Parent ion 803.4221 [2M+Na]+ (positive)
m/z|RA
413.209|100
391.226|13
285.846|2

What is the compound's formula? C22H26N6O. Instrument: Bruker timsTOF Pro 2. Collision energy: 40 eV. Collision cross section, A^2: 279.3.
